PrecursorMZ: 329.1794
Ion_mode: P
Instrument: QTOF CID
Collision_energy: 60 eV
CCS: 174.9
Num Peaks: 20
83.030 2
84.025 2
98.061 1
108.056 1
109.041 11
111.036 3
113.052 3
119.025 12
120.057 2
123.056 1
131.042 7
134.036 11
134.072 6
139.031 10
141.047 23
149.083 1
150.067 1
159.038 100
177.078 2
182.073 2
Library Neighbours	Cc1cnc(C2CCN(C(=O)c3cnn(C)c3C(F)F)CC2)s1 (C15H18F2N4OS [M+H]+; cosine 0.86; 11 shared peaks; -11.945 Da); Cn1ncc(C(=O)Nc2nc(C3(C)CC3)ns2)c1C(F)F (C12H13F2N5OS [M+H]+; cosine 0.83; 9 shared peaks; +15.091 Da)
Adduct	[M+H]+
Formula	C15H22F2N4O2
Rdbe	6
Smiles	C1(C)C(=O)N(CC(C)C)CCN1C(=O)c1cnn(C)c1C(F)F
